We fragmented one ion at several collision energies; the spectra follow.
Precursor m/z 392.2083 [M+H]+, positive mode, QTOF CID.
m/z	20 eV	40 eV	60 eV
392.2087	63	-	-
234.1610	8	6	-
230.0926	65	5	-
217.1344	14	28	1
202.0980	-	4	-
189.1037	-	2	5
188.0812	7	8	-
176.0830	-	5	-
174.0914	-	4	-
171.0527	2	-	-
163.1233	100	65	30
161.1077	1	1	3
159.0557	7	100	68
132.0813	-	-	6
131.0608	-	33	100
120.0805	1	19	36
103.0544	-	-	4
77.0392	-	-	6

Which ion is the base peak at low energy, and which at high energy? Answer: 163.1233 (C10H15N2+) and 131.0608 (C8H7N2+), respectively.
FORMULA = C22H25N5O2
SMILES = O=C(Cc1ccc2cn[nH]c2c1)NCCC(=O)N1CCN(c2ccccc2)CC1
